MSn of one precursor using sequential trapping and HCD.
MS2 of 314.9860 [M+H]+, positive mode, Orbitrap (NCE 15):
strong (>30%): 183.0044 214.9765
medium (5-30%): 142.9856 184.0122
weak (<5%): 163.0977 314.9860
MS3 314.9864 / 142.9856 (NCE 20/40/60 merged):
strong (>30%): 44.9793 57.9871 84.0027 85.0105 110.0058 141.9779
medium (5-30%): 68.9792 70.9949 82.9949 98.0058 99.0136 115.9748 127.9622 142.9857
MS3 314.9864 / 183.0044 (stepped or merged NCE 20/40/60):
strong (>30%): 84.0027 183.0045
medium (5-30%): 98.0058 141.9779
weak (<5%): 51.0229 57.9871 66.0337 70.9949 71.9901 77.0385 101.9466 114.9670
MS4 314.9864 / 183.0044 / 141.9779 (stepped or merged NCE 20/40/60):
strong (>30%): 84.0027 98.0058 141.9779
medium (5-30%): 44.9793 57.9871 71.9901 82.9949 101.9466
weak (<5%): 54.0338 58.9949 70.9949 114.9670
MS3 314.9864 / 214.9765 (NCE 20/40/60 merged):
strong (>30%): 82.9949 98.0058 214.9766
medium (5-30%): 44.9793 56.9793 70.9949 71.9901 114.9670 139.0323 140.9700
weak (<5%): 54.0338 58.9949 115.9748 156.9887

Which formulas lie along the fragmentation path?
C10H11N4S4+, minus C3H4N2S2 gives C7H7N2S2+, minus C2H3N gives C5H4NS2+
C10H11N4S4+, minus C3H4N2S gives C7H7N2S3+
Give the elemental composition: C10H10N4S4. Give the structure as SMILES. Cc1nnc(SCC#CCSc2nnc(C)s2)s1.
